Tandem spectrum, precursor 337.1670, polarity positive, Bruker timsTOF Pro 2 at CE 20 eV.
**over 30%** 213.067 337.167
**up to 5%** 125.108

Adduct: [M+H]+. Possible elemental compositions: C16H21FN4O3 (-0.1 ppm), C18H25ClN2O2 (-2.2 ppm), C19H20N4O2 (+3.3 ppm), C15H25FO7 (+3.8 ppm), C16H24ClF3N2 (+5.1 ppm); 41 CHNOPSFCl formulas within 10 ppm. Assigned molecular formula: C19H20N4O2. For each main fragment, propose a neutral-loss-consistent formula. 213.067 C12H9N2O2+, 125.108 C7H13N2+. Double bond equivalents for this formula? 12. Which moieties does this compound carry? nitrile, urea, benzene ring, pyridine, piperidine. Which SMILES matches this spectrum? N#CCC1CCN(C(=O)Nc2ccnc(Oc3ccccc3)c2)CC1.
